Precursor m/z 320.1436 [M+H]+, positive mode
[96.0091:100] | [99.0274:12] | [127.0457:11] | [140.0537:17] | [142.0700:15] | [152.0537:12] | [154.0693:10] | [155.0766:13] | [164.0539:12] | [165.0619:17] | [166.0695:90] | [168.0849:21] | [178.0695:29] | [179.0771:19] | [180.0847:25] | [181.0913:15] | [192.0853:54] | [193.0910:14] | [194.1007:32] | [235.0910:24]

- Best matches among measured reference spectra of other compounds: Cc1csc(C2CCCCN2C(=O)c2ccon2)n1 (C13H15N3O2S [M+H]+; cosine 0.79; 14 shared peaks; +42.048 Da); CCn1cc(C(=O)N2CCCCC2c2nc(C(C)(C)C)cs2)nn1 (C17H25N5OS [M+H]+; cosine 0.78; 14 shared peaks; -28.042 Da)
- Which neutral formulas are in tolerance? C16H21N3O2S (+2.7 ppm), C21H18FNO (-2.9 ppm), C13H19F2N3O4 (+6.1 ppm); 43 CHNOPSFCl formulas within 10 ppm
- MolecularFormula: C16H21N3O2S
- Main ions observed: 194.1007 C11H16NS+, 192.0853 C11H14NS+, 178.0695 C10H12NS+, 166.0695 C9H12NS+, 96.0091 C4H2NO2+
- Proposed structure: n1occc1C(=O)N1CCCCC1c1nc(C(C)(C)C)cs1
- MS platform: Bruker timsTOF Pro 2
- Collision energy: 60 eV
- Collision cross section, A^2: 171.7
